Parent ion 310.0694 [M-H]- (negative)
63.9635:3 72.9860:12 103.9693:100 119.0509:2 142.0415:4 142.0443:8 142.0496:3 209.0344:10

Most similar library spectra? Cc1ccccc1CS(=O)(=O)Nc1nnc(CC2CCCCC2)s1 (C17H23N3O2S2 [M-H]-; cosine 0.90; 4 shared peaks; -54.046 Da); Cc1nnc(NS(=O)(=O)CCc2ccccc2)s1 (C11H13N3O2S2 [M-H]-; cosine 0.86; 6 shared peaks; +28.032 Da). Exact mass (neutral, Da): 311.0762. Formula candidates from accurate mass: C21H13NS (-0.6 ppm), C13H17N3O2S2 (+1.5 ppm), C9H17N3O7S (-6.6 ppm), C15H15F2NO2S (-8.0 ppm); 59 CHNOPSFCl formulas within 10 ppm. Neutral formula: C13H17N3O2S2. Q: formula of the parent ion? C13H16N3O2S2-. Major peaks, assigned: 142.0443 C5H8N3S-. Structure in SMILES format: CC(C)c1nnc(NS(=O)(=O)CCc2ccccc2)s1. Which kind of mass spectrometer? Bruker timsTOF Pro 2. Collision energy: 60 eV. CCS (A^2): 174.8.
